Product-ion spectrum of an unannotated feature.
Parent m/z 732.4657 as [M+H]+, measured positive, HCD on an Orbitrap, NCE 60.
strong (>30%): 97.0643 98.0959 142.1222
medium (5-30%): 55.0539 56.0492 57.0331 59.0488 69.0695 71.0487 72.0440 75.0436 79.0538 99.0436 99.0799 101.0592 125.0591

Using [M+H]+, the arithmetic 732.4657 - 1.0073 gives 731.4584 Da for M.
Formula: C41H65NO10, -3.3 ppm, RDBE 10 (one of 207 candidates at 5 ppm).
Consistent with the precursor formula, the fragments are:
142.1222 C8H16NO+, loss of C33H50O9
99.0799 C6H11O+, loss of C35H55NO9
99.0436 C5H7O2+, loss of C36H59NO8
98.0959 C6H12N+, loss of C35H54O10
97.0643 C6H9O+, loss of C35H57NO9
Bond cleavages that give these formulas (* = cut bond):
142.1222 *C1CCC(N(C)C)C(C)O1
99.0799 *C1CCC(*)C(C)O1
98.0959 *CC(C(*)C)N(C)C
97.0643 *C1CCC(*)C(C)O1
So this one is Spinosyn A, C41H65NO10, with SMILES CCC1CCCC(OC2CCC(N(C)C)C(C)O2)C(C)C(=O)C2=CC3C(C=CC4CC(OC5OC(C)C(OC)C(OC)C5OC)CC43)C2CC(=O)O1.
Superclass/class: Organic oxygen compounds / Organooxygen compounds
